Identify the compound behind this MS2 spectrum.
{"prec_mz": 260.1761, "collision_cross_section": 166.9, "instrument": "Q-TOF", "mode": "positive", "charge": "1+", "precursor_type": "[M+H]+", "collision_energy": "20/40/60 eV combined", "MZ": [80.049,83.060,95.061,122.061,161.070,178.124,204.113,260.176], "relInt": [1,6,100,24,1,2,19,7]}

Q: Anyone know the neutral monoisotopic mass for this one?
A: 259.1685
Q: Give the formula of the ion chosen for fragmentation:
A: C15H22N3O+
Q: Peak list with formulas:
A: 204.113 C11H14N3O+; 122.061 C7H8NO+; 95.061 C5H7N2+; 83.060 C4H7N2+
Q: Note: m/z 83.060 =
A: C4H7N2+
Q: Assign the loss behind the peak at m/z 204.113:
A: C4H8
Q: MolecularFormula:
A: C15H21N3O
Q: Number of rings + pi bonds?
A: 7
Q: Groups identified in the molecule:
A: aniline nitrogen; benzene ring; pyrazole
Q: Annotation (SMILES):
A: CCC(C)Oc1cccc(NCc2cnn(C)c2)c1
